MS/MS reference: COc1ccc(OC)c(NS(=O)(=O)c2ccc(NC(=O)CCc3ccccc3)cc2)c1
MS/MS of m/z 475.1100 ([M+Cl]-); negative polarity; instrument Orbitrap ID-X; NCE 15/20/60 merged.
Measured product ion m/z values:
#1 122.0240 = 12
#2 123.0317 = 16
#3 223.0992 = 44
#4 224.1067 = 6
#5 318.1126 = 15
#6 345.1239 = 14
#7 409.0861 = 58 C21H17N2O5S-
#8 439.1331 = 100 C23H23N2O5S-
